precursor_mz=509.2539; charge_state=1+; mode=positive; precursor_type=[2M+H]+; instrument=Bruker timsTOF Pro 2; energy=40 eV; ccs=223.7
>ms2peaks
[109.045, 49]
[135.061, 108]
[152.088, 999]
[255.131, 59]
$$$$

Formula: C13H16F2N2O
MS2 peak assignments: 255.131 C13H17F2N2O+, 135.061 C9H8F+, 109.045 C7H6F+
Structural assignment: O=C(NCCCF)NC1CC1c1cccc(F)c1
